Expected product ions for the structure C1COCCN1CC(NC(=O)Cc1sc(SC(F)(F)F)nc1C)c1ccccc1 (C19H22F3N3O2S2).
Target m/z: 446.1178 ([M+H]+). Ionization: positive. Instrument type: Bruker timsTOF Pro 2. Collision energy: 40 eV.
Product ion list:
120.0816   100%
190.1233   52%
211.9816   27% = C6H5F3NS2+
359.0497   14% = C15H14F3N2OS2+
103.0552   5%
239.9766   5% = C7H5F3NOS2+
105.0705   4%
213.9774   3%
88.0756   2% = C4H10NO+
361.0461   2%
Ion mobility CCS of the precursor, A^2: 197.9
